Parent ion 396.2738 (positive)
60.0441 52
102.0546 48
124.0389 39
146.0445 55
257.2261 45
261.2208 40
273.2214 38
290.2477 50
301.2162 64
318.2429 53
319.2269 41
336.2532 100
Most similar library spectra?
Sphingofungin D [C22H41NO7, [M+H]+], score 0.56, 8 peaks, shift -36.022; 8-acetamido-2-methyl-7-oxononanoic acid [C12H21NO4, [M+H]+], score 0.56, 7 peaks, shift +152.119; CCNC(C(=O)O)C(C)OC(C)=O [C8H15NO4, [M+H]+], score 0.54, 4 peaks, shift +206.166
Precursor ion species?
[M+H-2H2O]+
Molecular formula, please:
C22H41NO7
Proper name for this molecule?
Fumifungin
What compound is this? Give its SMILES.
CCCCCCC(O)CCCCCCC=CC(O)C(OC(C)=O)C(O)C(N)C(=O)O
MS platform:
Orbitrap ID-X
CE:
NCE 20
